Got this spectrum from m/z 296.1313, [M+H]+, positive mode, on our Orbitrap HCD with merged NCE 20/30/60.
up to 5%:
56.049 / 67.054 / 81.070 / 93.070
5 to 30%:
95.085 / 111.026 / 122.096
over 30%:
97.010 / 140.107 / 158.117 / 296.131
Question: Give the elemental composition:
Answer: C15H21NO3S
Question: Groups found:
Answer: carboxylic acid; amide; piperidine; thiophene
Question: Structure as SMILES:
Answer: O=C(O)CCC1CCN(C(=O)CCc2cccs2)CC1
